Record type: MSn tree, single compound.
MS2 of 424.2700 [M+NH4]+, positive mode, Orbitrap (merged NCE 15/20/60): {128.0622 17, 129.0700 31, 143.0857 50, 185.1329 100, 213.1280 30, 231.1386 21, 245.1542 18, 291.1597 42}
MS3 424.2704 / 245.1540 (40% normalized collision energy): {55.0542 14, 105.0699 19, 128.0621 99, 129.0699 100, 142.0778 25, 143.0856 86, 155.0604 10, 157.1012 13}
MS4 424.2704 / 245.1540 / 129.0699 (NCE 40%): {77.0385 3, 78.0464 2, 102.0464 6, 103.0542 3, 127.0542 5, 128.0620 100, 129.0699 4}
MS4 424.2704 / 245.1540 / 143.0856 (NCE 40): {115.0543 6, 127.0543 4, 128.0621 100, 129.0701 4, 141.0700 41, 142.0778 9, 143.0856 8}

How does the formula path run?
C23H38NO6+, minus C7H17NO4 gives C16H21O2+, minus C6H12O2 gives C10H9+
C23H38NO6+, minus C7H17NO4 gives C16H21O2+, minus C5H10O2 gives C11H11+
1. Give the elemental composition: C23H34O6
2. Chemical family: Terpene lactones
3. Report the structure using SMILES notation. C=C1C(=O)OC2CC(C)=C(C(C)CCCOC(C)=O)C(OC(=O)CC(C)CC)C12
